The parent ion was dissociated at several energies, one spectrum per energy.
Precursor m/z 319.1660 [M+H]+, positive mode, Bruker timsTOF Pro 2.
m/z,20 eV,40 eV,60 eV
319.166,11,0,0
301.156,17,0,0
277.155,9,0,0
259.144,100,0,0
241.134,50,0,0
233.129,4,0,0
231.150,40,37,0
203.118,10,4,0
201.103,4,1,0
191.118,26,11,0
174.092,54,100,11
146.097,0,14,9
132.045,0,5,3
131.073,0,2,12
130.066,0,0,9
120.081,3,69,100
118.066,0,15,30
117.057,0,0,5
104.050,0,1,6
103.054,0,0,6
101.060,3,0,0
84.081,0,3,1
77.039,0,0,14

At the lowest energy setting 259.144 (C15H19N2O2+) is the base peak; at the highest, 120.081 (C8H10N+) is.
{"formula": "C17H22N2O4", "smiles": "CC(=O)OC(C)(C)C(=O)NC1CC(C)N(c2ccccc2)C1=O", "name": "1-methyl-1-[(5-methyl-2-oxo-1-phenylpyrrolidin-3-yl)carbamoyl]ethyl acetate"}
